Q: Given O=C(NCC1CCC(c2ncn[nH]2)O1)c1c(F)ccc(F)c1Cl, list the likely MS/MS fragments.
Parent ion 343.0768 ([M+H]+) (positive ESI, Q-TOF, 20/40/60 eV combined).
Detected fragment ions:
m/z 80.051 I 0.022
m/z 92.051 I 0.028
m/z 96.057 I 0.026
m/z 96.985 I 0.030
m/z 98.036 I 0.060
m/z 107.061 I 0.035
m/z 108.057 I 0.080
m/z 110.072 I 0.021
m/z 122.072 I 0.056
m/z 124.088 I 0.022
m/z 134.072 I 0.384
m/z 146.982 I 0.206 (C6H2ClF2+)
m/z 152.083 I 0.232
m/z 174.977 I 0.998 (C7H2ClF2O+)
m/z 325.068 I 0.214 (C14H12ClF2N4O+)
m/z 343.078 I 1.000 (C14H14ClF2N4O2+)
